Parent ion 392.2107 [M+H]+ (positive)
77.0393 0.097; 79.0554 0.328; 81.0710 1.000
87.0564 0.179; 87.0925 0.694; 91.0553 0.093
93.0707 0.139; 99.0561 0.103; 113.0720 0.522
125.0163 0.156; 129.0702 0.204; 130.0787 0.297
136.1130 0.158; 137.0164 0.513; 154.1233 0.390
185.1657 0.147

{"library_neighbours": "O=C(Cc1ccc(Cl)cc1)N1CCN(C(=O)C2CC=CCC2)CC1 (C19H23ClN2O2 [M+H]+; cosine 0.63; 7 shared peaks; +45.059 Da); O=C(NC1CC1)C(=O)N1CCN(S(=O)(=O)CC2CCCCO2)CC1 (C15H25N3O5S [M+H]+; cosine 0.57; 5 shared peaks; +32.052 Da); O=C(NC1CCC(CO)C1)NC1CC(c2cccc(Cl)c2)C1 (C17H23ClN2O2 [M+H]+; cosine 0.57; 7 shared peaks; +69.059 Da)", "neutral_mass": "391.2027", "formula": "C21H30ClN3O2", "precursor_ion": "C21H31ClN3O2+", "fragments": "154.1233 C9H16NO+; 137.0164 C8H6Cl+; 130.0787 C10H10+; 129.0702 C10H9+; 113.0720 C5H9N2O+; 87.0925 C4H11N2+; 81.0710 C6H9+; 79.0554 C6H7+", "smiles": "CN1CCN(C(=O)NCC2(c3ccc(Cl)cc3)CC2)CCC12CCOCC2", "name": "N-{[1-(4-chlorophenyl)cyclopropyl]methyl}-7-methyl-3-oxa-7,10-diazaspiro[5.6]dodecane-10-carboxamide", "instrument": "Bruker timsTOF Pro 2", "collision_energy": "60 eV", "ccs": "187.5"}
